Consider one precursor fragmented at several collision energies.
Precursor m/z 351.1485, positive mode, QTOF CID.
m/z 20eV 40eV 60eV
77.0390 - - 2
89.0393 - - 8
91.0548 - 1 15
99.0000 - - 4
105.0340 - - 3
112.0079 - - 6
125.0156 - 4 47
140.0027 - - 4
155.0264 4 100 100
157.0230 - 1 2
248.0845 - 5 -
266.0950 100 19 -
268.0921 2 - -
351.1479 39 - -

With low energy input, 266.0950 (C14H17ClNO2+) is the prominent product ion; with high energy input, 155.0264 (C8H8ClO+) is.
Adduct: [M+H]+
Fragments: 266.0950 C14H17ClNO2+, 155.0264 C8H8ClO+, 125.0156 C7H6Cl+, 91.0548 C7H7+
Formula: C18H23ClN2O3
Smiles: COc1ccc(Cl)c(CN2C(C(=O)NC3CC3)CC3OCCC32)c1
